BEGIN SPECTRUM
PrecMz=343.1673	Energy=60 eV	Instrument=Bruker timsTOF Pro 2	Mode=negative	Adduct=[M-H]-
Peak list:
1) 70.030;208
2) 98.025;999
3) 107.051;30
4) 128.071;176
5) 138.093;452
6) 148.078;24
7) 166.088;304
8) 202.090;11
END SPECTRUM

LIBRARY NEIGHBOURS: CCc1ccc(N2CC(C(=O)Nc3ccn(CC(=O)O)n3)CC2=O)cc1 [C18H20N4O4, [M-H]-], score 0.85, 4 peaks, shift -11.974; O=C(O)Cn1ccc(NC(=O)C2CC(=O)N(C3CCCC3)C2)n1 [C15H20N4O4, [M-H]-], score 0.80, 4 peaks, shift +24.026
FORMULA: C19H24N2O4
PRECURSOR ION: C19H23N2O4-
FRAGMENTS: 166.088 C9H12NO2-, 138.093 C8H12NO-, 128.071 C6H10NO2-, 98.025 C4H4NO2-, 70.030 C3H4NO-
SMILES: C(C)(c1ccccc1)N1CC(C(=O)N2CCCC(C(=O)O)C2)CC1=O
